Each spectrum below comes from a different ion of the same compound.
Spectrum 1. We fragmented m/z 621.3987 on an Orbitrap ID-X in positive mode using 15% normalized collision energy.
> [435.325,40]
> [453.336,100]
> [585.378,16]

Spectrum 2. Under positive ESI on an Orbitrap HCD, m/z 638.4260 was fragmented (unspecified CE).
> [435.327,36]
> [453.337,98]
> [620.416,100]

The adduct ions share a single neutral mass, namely 620.3914 from 621.3987 as [M+H]+, 620.3922 from 638.4260 as [M+NH4]+.
Formula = C35H56O9
Fragments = from the [M+NH4]+ precursor, 453.337 C30H45O3+, 435.327 C30H43O2+
Class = Steroids and steroid derivatives / Steroidal glycosides
Smiles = CC1CC2OC3(OC2C(C)(C)O)C1C1(C)CCC24CC25CCC(OC2OCC(O)C(O)C2O)C(C)(C)C5CCC4C1(C)C3O
Name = Cimigenol 3-O-beta-D-xylopyranoside
